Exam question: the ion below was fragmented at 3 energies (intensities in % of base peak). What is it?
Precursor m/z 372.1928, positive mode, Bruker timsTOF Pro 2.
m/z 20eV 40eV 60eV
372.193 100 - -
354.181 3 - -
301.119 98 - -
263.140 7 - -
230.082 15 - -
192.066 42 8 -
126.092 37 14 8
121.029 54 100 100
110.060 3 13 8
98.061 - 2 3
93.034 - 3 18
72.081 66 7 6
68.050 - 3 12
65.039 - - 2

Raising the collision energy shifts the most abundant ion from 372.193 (C20H26N3O4+) to 121.029 (C7H5O2+).
{"adduct": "[M+H]+", "fragments": "301.119 C16H17N2O4+; 230.082 C13H12NO3+; 192.066 C10H10NO3+; 126.092 C7H12NO+; 121.029 C7H5O2+; 110.060 C6H8NO+; 93.034 C6H5O+; 72.081 C4H10N+", "formula": "C20H25N3O4", "smiles": "C(=O)(NCCC(=O)N1CCCC1)c1ccc(OCc2c(C)noc2C)cc1"}
